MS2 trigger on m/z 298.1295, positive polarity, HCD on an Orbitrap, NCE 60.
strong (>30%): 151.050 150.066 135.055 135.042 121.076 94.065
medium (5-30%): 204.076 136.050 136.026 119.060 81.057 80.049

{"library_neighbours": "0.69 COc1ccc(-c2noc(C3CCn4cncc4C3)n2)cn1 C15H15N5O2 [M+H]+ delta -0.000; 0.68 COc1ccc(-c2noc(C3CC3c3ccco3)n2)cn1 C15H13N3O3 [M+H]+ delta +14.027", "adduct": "[M+H]+", "neutral_mass": "297.1226", "formula": "C15H15N5O2", "fragments": "150.066 C7H8N3O+, 135.042 C6H5N3O+, 121.076 C7H9N2+", "smiles": "COc1ccc(-c2noc(C3CCc4[nH]ncc4C3)n2)cn1"}
